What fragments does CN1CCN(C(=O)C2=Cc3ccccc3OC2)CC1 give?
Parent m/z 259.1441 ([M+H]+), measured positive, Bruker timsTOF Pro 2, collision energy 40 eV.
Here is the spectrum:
{77.0388, 0.05}, {89.0390, 0.04}, {103.0545, 0.08}, {115.0547, 1.00}, {131.0496, 0.51}, {159.0445, 0.58}
